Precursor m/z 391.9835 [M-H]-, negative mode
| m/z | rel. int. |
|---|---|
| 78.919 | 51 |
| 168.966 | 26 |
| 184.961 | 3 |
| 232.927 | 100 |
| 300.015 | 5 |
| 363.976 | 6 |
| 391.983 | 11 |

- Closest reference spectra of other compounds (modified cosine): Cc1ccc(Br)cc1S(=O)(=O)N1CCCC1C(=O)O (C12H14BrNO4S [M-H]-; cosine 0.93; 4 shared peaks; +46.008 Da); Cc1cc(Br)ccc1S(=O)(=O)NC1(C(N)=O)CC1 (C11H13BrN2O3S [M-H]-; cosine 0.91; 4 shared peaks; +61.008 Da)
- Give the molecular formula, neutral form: C14H12BrN5O2S
- Write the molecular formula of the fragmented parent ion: C14H11BrN5O2S-
- MS2 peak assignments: 232.927 C7H6BrO2S-, 168.966 C7H6Br-, 78.919 Br-
- Substructure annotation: aniline nitrogen, sulfonamide, benzene ring, aryl bromide
- Molecular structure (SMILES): Cc1cc(S(=O)(=O)Nc2ccccc2-n2cnnn2)ccc1Br
- Which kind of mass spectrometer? Bruker timsTOF Pro 2
- CE: stepped 20/40/60 eV
- Collision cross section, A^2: 176.2
